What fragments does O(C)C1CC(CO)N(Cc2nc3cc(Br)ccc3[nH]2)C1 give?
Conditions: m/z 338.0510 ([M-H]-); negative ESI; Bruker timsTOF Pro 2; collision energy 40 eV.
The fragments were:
major, above 30% of base peak: 78.919 [Br-] 207.964 [C8H5BrN2-] | moderate, 5-30%: 194.955 [C7H4BrN2-] 219.953 273.998 [C12H9BrN3-] 276.014 [C12H11BrN3-] 306.022 [C13H13BrN3O-] 338.051 [C14H17BrN3O2-]
CCS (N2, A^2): 171.3
